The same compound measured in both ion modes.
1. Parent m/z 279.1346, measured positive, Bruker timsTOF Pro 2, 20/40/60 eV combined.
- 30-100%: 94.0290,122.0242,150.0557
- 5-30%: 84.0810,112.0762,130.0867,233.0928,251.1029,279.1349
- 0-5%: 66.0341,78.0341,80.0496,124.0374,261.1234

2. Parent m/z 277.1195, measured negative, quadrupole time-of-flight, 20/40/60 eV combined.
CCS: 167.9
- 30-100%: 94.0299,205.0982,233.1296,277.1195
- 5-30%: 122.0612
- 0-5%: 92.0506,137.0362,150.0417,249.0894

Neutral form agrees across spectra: 278.1273 from 279.1346 as [M+H]+; 278.1268 from 277.1195 as [M-H]-.
{"formula": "C14H18N2O4", "fragments": "from the [M+H]+ precursor, 251.1029 C12H15N2O4+, 150.0557 C8H8NO2+, 130.0867 C6H12NO2+, 122.0242 C6H4NO2+, 94.0290 C5H4NO+", "smiles": "CCOc1ncccc1C(=O)N1CCCC(C(=O)O)C1"}
